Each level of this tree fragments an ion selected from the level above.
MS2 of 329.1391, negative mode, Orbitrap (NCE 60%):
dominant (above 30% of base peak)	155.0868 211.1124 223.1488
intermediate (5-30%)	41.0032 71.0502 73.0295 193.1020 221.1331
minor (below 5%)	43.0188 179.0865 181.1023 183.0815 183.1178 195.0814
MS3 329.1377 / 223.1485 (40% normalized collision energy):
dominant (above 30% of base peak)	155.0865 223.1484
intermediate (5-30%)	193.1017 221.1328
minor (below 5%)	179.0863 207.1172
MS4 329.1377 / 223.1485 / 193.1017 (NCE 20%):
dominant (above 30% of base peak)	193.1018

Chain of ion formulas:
C19H21O5-, minus C2H2O5 gives C17H19-, minus C2H6 gives C15H13-
Adduct	[M-H]-
Formula	C19H22O5
Class	Diterpenoids
Np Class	Terpenoids; Diterpenoids; Gibberellins
Name	Gibberellin A7
Smiles	OC(=O)C1C2C3(C=CC(O)C2(C)C(=O)O3)C2CCC3CC12CC3=C
